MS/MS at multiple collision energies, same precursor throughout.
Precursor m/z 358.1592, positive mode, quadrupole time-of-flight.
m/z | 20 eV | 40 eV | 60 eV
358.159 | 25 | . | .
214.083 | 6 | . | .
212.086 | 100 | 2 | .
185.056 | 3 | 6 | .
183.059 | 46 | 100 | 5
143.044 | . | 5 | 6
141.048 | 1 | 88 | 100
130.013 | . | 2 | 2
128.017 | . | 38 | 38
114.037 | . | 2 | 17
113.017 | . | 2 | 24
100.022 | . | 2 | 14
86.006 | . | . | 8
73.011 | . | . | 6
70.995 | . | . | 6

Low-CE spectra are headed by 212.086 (C9H14N3OS+); high-CE spectra are headed by 141.048 (C6H9N2S+).
What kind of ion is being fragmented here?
[M+H]+
Formula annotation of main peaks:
212.086 C9H14N3OS+; 183.059 C8H11N2OS+; 141.048 C6H9N2S+; 113.017 C4H5N2S+; 100.022 C4H6NS+
Empirical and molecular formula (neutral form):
C19H23N3O2S
Compound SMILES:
CCN(C(C)=O)c1nc(CN2CC=C(c3ccc(O)cc3)CC2)cs1
